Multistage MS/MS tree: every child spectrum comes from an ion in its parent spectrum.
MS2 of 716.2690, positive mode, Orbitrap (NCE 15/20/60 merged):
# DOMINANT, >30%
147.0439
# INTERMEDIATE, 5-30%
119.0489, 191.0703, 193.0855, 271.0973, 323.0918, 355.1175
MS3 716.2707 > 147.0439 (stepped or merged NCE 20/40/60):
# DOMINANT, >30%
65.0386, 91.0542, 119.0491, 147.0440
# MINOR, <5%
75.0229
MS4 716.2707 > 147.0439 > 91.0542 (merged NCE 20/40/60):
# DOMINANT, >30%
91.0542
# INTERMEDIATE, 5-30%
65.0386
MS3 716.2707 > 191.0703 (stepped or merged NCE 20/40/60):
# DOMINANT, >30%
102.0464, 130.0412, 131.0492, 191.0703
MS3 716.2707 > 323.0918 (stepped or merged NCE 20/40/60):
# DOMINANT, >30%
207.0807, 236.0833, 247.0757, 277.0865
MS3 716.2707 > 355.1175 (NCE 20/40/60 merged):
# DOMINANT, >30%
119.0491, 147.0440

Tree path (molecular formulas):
C39H42NO12+ -(C30H35NO10)-> C9H7O2+ -(C2O2)-> C7H7+
C39H42NO12+ -(C28H31NO9)-> C11H11O3+
C39H42NO12+ -(C20H27NO7)-> C19H15O5+
C39H42NO12+ -(C19H23NO6)-> C20H19O6+
Adduct	[M+NH4]+
Formula	C39H38O12
Smiles	COc1cc(C(O)C(COC(=O)C=Cc2ccc(O)cc2)Oc2c(OC)cc(C=CCOC(=O)C=Cc3ccc(O)cc3)cc2OC)ccc1O
Name	Dadahol A
Reported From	Artocarpus lacucha, Artocarpus dadah
